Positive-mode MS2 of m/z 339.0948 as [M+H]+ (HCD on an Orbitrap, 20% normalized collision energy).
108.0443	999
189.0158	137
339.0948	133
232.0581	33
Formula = C16H13F3N2O3
Precursor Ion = C16H14F3N2O3+
Groups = amide, benzene ring, pyridine, trifluoromethyl
Smiles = O=C(c1ccc(OC(F)(F)F)cc1)N1CCOc2ncccc2C1
